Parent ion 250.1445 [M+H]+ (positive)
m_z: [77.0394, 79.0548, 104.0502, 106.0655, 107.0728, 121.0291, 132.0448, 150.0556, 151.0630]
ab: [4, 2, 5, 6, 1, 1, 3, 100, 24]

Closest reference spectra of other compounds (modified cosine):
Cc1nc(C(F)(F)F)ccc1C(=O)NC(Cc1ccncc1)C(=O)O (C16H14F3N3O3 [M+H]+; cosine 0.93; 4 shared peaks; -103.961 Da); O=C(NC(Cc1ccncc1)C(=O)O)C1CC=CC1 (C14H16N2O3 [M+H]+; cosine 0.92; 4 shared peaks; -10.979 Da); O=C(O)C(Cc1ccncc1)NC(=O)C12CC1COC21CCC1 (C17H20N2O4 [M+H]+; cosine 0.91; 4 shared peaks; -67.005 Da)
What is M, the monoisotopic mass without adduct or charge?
249.1365
Top-ranked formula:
C14H19NO3
Can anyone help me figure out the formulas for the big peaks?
151.0630 C8H9NO2+; 150.0556 C8H8NO2+; 106.0655 C7H8N+; 104.0502 C7H6N+; 77.0394 C6H5+
Diagnostic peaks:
77.0394 = phenyl
Molecular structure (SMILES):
CN(C)c1cccc(C(=O)OCC2CCCO2)c1
What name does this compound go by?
(oxolan-2-yl)methyl 3-(dimethylamino)benzoate
Which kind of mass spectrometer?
Bruker timsTOF Pro 2
Collision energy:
60 eV
Collision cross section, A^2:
166.9
